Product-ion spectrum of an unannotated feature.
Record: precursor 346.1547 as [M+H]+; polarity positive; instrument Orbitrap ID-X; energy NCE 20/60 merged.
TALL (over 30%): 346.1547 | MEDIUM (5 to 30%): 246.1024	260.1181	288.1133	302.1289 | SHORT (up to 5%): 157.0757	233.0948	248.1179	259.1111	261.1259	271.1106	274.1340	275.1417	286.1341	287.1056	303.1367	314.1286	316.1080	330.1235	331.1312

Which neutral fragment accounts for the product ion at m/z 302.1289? C2H4O. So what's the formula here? C21H19N3O2. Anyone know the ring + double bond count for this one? 14. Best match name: 2-amino-5-ethyl-4-(4-hydroxy-3-methoxyphenyl)-6-phenylnicotinonitrile. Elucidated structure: CCc1c(-c2ccccc2)nc(N)c(C#N)c1-c1ccc(O)c(OC)c1.
